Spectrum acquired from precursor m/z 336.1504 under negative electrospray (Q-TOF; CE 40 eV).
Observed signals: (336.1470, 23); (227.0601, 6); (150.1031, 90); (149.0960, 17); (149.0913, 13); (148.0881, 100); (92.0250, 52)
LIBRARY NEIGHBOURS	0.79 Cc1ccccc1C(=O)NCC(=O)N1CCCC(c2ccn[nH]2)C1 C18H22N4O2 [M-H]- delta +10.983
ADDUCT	[M-H]-
FORMULA	C15H23N5O2S
PRECURSOR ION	C15H22N5O2S-
SMILES	CCCCc1ccnc(NS(=O)(=O)c2c(C)nn(CC)c2C)n1
